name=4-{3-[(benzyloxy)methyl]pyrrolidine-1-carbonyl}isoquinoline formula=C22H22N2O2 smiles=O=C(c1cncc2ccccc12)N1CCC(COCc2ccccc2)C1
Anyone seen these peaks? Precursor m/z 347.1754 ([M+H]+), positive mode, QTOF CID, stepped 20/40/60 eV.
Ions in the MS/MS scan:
big peaks (30-100%): 91.0548 [C7H7+],347.1765 [C22H23N2O2+]. mid-size peaks (5-30%): 128.0501 [C9H6N+],129.0575 [C9H7N+],130.0656 [C9H8N+],156.0450 [C10H6NO+],158.0607 [C10H8NO+],185.0718 [C11H9N2O+]. small peaks (0-5%): 103.0548 [C8H7+].
Ion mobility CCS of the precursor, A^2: 180.1
